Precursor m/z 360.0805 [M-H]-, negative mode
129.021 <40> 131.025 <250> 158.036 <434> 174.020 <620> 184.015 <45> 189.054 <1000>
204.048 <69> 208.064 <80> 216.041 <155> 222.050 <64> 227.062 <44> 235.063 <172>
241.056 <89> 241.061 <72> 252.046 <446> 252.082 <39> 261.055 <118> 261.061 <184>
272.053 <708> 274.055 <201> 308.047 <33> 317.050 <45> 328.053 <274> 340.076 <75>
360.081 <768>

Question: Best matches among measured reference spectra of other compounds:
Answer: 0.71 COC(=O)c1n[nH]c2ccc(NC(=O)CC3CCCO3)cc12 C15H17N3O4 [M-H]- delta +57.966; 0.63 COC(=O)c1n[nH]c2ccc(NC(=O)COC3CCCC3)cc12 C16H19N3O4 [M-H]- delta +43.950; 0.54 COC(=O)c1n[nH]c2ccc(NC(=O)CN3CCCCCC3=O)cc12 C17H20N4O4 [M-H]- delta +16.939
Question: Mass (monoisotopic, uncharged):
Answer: 361.0874
Question: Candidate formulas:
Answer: C17H19ClF3NS (-0.3 ppm), C17H13F2N3O4 (+1.0 ppm), C11H18ClF2N3O6 (+7.1 ppm), C20H15ClF3N (+9.0 ppm); 114 CHNOPSFCl formulas within 10 ppm
Question: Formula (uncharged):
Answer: C17H13F2N3O4
Question: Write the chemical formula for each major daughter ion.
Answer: 340.076 C17H11FN3O4-, 328.053 C16H8F2N3O3-, 216.041 C10H6N3O3-, 158.036 C8H4N3O-, 131.025 C7H3N2O-
Question: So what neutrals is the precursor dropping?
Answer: FH (hydrogen fluoride) to 340.076; CH4O (methanol) to 328.053
Question: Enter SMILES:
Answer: COC(=O)c1n[nH]c2ccc(NC(=O)c3ccc(OC(F)F)cc3)cc12
Question: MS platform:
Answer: Bruker timsTOF Pro 2
Question: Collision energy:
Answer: 40 eV
Question: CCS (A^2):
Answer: 275.8
